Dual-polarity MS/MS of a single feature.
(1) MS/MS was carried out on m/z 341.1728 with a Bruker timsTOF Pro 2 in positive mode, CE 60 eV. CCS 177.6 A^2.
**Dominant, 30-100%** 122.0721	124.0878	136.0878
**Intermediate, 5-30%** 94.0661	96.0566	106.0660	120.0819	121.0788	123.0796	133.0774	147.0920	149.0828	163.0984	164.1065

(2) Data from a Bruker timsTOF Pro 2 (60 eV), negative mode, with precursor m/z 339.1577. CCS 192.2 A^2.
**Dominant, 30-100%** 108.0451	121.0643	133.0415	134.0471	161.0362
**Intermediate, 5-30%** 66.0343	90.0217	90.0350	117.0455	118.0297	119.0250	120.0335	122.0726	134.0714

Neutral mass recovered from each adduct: 340.1655 from 341.1728 as [M+H]+, 340.1650 from 339.1577 as [M-H]-.
Identify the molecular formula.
C17H20N6O2
Annotated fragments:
from the [M-H]- precursor, 161.0362 C8H5N2O2-; 133.0415 C7H5N2O-; 119.0250 C6H3N2O-; 118.0297 C7H4NO-; 108.0451 C6H6NO-
Structure, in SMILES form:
Cc1oc(NC(=O)CN2CCn3c(nnc3C3CC3)C2)c(C#N)c1C
